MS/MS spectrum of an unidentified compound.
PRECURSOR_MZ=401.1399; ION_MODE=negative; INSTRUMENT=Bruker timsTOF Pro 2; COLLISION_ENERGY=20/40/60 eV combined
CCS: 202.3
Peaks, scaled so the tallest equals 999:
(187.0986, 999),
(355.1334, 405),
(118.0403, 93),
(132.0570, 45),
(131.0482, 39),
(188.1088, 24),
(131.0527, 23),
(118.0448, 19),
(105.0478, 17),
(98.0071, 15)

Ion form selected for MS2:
[M+HCOO]-
Q: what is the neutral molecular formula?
C17H20N6OS
Structure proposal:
Cc1csc(C(C)NC(=O)N2CCN(c3ccc(C#N)cn3)CC2)n1
